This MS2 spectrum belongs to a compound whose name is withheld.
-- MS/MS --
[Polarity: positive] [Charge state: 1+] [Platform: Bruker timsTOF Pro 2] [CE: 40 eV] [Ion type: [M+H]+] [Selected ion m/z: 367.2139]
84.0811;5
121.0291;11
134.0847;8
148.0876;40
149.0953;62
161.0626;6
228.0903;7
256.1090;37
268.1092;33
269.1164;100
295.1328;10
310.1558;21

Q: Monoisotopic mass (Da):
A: 366.2056
Q: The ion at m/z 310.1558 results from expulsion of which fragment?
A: C3H7N
Q: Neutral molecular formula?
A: C21H26N4O2
Q: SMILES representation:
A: C=CCOc1ccc(C(=O)NCc2ccnc(N3CCN(C)CC3)c2)cc1
